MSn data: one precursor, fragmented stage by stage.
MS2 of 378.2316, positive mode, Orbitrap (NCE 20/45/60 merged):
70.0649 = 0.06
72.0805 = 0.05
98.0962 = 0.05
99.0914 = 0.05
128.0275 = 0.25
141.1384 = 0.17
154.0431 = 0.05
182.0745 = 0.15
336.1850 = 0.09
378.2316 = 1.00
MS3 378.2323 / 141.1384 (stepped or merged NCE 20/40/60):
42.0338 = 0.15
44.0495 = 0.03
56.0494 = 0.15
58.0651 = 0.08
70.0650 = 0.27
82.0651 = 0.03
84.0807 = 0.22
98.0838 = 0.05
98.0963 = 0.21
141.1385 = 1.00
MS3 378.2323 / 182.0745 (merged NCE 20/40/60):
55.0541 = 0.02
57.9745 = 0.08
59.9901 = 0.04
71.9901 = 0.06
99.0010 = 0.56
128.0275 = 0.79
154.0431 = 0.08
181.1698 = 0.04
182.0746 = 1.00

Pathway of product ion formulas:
C19H32N5OS+, minus C11H15N3OS gives C8H17N2+
C19H32N5OS+, minus C11H20N2O gives C8H12N3S+
How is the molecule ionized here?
[M+H]+
Which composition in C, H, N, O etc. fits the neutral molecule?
C19H31N5OS
Enter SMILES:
Cc1nnc(N2CCC(OCC#CCN3CCN(C(C)C)CC3)CC2)s1
